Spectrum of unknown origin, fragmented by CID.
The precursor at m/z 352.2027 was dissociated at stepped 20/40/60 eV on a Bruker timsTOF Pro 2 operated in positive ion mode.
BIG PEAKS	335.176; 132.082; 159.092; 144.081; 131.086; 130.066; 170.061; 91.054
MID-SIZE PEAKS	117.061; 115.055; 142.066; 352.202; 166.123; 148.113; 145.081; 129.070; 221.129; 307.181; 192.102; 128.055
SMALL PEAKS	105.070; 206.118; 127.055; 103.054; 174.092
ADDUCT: [M+H]+
FORMULA: C21H25N3O2
SMILES: NC(Cc1c[nH]c2ccccc12)C(=O)NCC(CCO)c1ccccc1
NAME: (2R)-2-amino-N-(4-hydroxy-2-phenylbutyl)-3-(1H-indol-3-yl)propanamide
